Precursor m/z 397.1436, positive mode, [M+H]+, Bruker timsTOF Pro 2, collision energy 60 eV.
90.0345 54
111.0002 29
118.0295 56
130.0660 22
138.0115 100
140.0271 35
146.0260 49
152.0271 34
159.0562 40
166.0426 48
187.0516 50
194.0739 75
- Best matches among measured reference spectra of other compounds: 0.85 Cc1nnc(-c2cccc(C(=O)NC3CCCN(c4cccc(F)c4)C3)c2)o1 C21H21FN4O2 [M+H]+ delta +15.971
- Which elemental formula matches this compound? C21H21ClN4O2
- Enter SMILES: c1(-c2cccc(C(=O)NC3CCCN(c4ccccc4Cl)C3)c2)nnc(C)o1
